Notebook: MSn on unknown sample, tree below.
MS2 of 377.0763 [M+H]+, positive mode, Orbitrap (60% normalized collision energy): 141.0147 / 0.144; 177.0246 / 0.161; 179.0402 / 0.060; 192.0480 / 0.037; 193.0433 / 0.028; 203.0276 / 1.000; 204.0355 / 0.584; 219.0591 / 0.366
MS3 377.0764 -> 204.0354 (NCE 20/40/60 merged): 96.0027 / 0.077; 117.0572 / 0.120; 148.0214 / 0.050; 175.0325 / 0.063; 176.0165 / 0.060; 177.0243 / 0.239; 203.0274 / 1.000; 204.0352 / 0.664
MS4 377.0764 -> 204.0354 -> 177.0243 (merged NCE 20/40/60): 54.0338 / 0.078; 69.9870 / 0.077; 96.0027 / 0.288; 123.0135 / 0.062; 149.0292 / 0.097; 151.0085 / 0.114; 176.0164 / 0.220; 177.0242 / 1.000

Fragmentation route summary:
C18H15F2N2O3S+ -(C8H7F2O2)-> C10H8N2OS+ -(CHN)-> C9H7NOS+
{"formula": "C18H14F2N2O3S", "smiles": "COc1cccc2sc(N3CC(OC(=O)c4c(F)cccc4F)C3)nc12"}
